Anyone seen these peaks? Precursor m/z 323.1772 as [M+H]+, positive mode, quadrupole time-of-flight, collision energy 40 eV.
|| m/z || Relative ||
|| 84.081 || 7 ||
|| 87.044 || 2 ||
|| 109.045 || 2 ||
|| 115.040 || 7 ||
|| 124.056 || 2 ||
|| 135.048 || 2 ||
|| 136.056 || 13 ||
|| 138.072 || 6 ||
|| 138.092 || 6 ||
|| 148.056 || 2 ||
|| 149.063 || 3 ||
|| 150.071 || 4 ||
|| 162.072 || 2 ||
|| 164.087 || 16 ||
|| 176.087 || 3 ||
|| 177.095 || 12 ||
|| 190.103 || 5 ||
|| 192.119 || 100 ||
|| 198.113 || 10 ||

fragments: 192.119 C12H15FN+; 164.087 C10H11FN+; 136.056 C8H7FN+
diagnostic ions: 84.081 = tetrahydropyridinium (piperidine type)
formula: C17H23FN2O3
groups: ester, amide, methoxy, aniline nitrogen, benzene ring, piperidine, aryl fluoride
smiles: COC(=O)CCC(=O)NC1CCCN(c2ccc(F)cc2C)C1
